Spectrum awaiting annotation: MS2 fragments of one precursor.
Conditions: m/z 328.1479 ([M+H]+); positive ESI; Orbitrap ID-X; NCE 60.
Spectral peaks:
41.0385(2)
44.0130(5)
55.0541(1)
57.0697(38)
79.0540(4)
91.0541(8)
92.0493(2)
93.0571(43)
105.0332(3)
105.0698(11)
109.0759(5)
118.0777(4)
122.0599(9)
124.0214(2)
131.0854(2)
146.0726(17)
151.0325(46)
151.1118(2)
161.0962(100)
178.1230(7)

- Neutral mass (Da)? 327.1405
- For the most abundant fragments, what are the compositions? 178.1230 C11H16NO+, 161.0962 C11H13O+, 151.0325 C7H7N2S+, 146.0726 C10H10O+, 122.0599 C7H8NO+, 109.0759 C6H9N2+, 93.0571 C6H7N+, 57.0697 C4H9+
- The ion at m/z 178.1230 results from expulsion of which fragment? C7H6N2S
- Substructure-indicative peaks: 105.0332 = benzoyl, 57.0697 = butyl cation
- Molecular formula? C18H21N3OS
- Functional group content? amide; aniline nitrogen; benzene ring
- Annotation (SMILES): CC(C)(C)c1ccc(C(=O)NC(=S)Nc2ccc(N)cc2)cc1
- Name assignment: Tenovin-3
